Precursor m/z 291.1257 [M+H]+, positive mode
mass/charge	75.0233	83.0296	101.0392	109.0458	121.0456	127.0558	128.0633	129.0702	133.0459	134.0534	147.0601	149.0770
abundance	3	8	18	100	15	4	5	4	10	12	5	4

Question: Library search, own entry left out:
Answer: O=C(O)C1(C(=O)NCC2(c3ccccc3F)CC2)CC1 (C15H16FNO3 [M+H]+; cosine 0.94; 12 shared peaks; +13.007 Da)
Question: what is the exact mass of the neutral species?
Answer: 290.1179
Question: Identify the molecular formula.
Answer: C14H15FN4O2
Question: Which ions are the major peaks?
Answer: 149.0770 C10H10F+; 147.0601 C10H8F+; 134.0534 C9H7F+; 133.0459 C9H6F+; 129.0702 C10H9+; 121.0456 C8H6F+; 109.0458 C7H6F+; 75.0233 C6H3+
Question: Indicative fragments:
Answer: 109.0458 = fluorobenzyl
Question: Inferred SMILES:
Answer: O=C(NCc1n[nH]c(=O)[nH]1)C1(c2cccc(F)c2)CCC1
Question: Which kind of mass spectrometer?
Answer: Bruker timsTOF Pro 2
Question: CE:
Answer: 60 eV
Question: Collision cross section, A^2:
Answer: 170.7
